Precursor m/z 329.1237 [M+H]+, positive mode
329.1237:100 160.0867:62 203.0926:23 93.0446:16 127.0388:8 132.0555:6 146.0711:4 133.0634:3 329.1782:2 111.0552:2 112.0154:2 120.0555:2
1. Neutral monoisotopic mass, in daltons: 328.1172
2. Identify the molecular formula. C16H16N4O4
3. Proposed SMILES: COc1coc(C(=O)NCCCc2nnc3ccccn23)cc1=O
4. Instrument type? Orbitrap ID-X
5. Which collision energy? NCE 20/45/60 merged
